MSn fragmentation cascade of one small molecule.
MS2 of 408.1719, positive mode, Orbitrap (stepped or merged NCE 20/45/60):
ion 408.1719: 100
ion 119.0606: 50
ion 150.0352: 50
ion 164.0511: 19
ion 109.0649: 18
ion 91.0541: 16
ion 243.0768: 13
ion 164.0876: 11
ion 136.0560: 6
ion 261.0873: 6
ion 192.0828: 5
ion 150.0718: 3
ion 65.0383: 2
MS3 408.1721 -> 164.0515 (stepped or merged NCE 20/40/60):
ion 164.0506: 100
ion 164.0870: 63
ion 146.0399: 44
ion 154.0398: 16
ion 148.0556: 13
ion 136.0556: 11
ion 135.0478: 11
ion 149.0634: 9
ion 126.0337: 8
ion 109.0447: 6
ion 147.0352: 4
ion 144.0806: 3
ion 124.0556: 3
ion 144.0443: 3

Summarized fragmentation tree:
C23H23FN3O3+ -(C14H16N2O2)-> C9H7FNO+
{"adduct": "[M+H]+", "formula": "C23H22FN3O3", "smiles": "COc1cc(=O)n(-c2ccccc2C)nc1C(=O)N1c2ccc(F)cc2CCC1C"}
